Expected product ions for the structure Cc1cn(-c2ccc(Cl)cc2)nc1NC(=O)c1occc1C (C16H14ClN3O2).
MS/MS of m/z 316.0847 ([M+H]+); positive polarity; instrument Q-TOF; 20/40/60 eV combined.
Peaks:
strong (>30%): 234.0433 [C11H9ClN3O+] 298.0753 [C16H13ClN3O+] 316.0855 [C16H15ClN3O2+]
medium (5-30%): 83.0501 [C5H7O+] 109.0292 [C6H5O2+] 111.0003 [C6H4Cl+] 155.0613 206.0493 [C10H9ClN3+]
weak (<5%): 130.0660 164.0272 270.0799 [C15H13ClN3+] 283.0516 [C15H10ClN3O+]
